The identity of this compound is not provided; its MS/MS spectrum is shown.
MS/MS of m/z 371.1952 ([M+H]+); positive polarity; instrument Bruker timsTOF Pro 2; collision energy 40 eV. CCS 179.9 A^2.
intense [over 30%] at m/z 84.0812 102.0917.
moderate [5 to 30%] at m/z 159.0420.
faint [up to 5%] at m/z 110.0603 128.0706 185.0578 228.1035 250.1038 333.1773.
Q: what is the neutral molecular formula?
C19H25F3N2O2
What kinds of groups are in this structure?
alcohol, urea, benzene ring, piperidine, trifluoromethyl
Translate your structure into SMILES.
O=C(NCC1(c2cccc(C(F)(F)F)c2)CCCC1)N1CCCC(O)C1
